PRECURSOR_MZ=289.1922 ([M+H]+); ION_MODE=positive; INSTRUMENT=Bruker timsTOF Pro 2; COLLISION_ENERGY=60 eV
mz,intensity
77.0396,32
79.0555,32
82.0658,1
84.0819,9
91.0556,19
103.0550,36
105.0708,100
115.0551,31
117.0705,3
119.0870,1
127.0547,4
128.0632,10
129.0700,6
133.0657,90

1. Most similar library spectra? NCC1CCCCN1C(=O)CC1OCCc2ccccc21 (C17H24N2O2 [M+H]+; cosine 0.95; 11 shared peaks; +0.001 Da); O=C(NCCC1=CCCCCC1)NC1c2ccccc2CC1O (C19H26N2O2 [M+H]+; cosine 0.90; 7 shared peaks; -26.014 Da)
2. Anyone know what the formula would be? C17H24N2O2
3. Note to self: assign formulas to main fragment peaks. 133.0657 C9H9O+, 105.0708 C8H9+, 103.0550 C8H7+
4. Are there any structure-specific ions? 91.0556 = benzyl/tropylium, 77.0396 = phenyl
5. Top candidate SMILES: CNCC1CCCN1C(=O)CC1OCCc2ccccc21
